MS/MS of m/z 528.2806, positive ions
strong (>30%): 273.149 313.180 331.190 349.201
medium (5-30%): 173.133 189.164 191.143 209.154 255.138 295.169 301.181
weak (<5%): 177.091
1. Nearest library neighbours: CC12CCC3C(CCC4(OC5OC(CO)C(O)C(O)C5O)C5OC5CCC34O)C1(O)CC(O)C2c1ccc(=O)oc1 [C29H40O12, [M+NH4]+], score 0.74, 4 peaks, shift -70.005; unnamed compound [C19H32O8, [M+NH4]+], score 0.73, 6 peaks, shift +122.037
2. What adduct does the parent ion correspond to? [M+NH4]+
3. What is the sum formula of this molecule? C26H38O10
4. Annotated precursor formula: C26H42NO10+
5. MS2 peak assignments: 349.201 C20H29O5+, 331.190 C20H27O4+, 273.149 C17H21O3+
6. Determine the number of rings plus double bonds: 8
7. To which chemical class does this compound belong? Prenol lipids / Terpene glycosides
8. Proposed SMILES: C=C1CCC2C(C)(CO)C(OC3OC(CO)C(O)C(O)C3O)CCC2(C)C1C(=O)CC1=CCOC1=O
9. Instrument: Orbitrap ID-X
10. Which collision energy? NCE 15%
